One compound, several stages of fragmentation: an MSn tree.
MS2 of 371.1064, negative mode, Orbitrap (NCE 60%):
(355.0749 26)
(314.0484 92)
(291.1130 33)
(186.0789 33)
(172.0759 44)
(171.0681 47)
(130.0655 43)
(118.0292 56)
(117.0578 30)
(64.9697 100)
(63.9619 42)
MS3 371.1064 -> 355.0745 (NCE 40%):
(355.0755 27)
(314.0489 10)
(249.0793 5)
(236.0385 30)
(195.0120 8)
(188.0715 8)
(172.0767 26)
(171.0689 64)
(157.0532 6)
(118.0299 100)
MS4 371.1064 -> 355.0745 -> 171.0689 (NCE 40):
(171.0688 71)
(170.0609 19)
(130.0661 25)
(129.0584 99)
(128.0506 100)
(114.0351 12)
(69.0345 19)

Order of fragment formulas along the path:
C19H19N2O4S- -(CH4)-> C18H15N2O4S-
ADDUCT: [M-H]-
FORMULA: C19H20N2O4S
SMILES: c1cc(S(=O)(=O)NCc2ccc(OC)cc2)ccc1-c1c(C)noc1C
NAME: 4-(3,5-DIMETHYL-1,2-OXAZOL-4-YL)-N-[(4-METHOXYPHENYL)METHYL]BENZENE-1-SULFONAMIDE
